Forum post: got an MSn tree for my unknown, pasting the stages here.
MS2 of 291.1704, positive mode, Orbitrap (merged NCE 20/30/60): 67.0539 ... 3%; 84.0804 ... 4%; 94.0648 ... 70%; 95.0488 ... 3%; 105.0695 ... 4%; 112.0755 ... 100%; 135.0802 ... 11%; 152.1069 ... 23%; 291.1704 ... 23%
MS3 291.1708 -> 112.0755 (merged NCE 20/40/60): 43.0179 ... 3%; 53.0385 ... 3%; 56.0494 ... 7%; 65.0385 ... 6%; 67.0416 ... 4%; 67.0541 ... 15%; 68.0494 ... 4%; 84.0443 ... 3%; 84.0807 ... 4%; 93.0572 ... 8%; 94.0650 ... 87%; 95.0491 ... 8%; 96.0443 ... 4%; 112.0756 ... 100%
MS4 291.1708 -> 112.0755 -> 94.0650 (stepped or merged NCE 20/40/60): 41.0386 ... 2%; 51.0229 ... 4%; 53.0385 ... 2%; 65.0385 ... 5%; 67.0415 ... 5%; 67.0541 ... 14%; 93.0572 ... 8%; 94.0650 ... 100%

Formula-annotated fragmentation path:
C16H23N2O3+ -(C10H13NO2)-> C6H10NO+ -(H2O)-> C6H8N+
Adduct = [M+H]+
Formula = C16H22N2O3
Smiles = COc1cccc(CCNC(=O)C2CC3OCCC3N2)c1
Name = rac-(3aR,5R,6aR)-N-[2-(3-methoxyphenyl)ethyl]-hexahydro-2H-furo[3,2-b]pyrrole-5-carboxamide
